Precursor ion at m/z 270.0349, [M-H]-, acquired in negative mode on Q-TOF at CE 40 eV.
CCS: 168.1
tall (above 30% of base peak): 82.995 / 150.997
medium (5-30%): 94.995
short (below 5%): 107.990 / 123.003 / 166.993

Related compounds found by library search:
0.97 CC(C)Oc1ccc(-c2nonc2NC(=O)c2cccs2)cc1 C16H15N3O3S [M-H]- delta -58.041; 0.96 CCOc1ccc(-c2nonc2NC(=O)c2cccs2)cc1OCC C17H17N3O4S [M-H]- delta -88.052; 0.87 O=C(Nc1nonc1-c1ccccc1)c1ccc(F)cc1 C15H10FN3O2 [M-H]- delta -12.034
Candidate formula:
C13H9N3O2S
functional_groups:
amide, benzene ring, thiophene
Annotation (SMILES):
O=C(Nc1nonc1-c1ccccc1)c1cccs1
